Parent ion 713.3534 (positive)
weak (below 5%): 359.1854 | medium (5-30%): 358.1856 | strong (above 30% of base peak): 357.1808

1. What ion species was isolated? [2M+H]+
2. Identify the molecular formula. C20H24N2O4
3. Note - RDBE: 10
4. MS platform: Bruker timsTOF Pro 2
5. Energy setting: 20 eV
6. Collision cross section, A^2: 256.9
